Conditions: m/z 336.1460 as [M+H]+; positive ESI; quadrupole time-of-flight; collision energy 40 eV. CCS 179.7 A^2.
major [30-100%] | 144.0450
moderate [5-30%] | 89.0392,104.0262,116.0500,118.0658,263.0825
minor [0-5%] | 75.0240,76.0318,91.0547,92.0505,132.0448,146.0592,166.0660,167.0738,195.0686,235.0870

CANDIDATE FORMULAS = C18H17N5O2 (+1.5 ppm), C15H21ClF3N3 (+3.3 ppm), C16H16F3N5 (+8.8 ppm), C9H24F2N5O2PS (+9.2 ppm), C12H21F4NO5 (+9.4 ppm); 48 CHNOPSFCl formulas within 10 ppm
FORMULA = C18H17N5O2
RDBE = 13
SMILES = c1cc(-n2ccnn2)ccc1C(=O)Nc1cccc(C(=O)NCC)c1
NAME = N-[3-(ethylcarbamoyl)phenyl]-4-(1H-1,2,3-triazol-1-yl)benzamide
